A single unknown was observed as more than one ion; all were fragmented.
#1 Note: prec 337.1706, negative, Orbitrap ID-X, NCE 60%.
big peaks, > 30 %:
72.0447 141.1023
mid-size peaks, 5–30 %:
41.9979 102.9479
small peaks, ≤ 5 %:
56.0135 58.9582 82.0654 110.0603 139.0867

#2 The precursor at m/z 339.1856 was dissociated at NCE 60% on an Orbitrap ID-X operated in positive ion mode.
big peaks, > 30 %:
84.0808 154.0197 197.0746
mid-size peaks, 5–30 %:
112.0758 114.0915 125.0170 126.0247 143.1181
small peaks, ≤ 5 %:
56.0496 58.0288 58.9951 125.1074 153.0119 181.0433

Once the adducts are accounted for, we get 338.1779 from 337.1706 as [M-H]-; 338.1783 from 339.1856 as [M+H]+.
formula	C16H26N4O2S
fragments	from the [M-H]- precursor, 41.9979 CNO-
smiles	CNC(=O)C1CCCN(C(=O)Nc2sc(C)nc2CC(C)C)C1
